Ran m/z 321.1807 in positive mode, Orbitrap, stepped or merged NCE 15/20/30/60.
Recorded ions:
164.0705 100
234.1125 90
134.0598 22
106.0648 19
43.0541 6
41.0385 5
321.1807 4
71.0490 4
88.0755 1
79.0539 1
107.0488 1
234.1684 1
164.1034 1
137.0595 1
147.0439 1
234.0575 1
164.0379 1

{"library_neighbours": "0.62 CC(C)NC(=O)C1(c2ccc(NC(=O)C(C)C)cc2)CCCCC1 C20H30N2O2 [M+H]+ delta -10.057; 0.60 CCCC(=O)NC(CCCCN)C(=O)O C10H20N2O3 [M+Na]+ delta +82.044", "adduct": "[M+H]+", "neutral_mass": "320.1736", "formula": "C17H24N2O4", "smiles": "CC(C)C(=O)NCC(c1ccc2c(c1)OCO2)N1CCOCC1"}
